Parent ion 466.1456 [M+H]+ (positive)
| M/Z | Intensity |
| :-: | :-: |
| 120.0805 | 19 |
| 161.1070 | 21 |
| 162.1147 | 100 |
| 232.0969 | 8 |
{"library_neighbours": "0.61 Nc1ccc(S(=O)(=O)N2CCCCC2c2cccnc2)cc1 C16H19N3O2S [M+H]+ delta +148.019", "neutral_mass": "465.1392", "formula": "C21H27N3O5S2", "precursor_ion": "C21H28N3O5S2+", "smiles": "COc1ccc(N2CCCCS2(=O)=O)cc1S(=O)(=O)N1CCN(c2ccccc2)CC1", "instrument": "Orbitrap ID-X", "collision_energy": "NCE 30%"}
